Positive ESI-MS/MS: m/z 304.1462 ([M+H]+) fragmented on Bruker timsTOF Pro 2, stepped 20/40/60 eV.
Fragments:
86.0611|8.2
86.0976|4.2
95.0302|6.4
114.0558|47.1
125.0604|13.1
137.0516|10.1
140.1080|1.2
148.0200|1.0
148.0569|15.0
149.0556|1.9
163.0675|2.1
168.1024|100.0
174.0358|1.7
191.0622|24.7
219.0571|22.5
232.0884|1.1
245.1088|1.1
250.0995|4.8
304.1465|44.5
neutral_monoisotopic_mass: 303.1383
Precursor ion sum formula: C16H19FN3O2+
Main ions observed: 250.0995 C12H13FN3O2+; 219.0571 C11H8FN2O2+; 191.0622 C10H8FN2O+; 137.0516 C7H6FN2+; 95.0302 C6H4F+; 86.0976 C5H12N+; 86.0611 C4H8NO+
Neutral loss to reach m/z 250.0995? C4H6
Which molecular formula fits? C16H18FN3O2
What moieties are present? amide, benzene ring, aryl fluoride
Candidate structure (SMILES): CN(C(=O)CCc1nc(-c2ccc(F)cc2)no1)C1CCC1
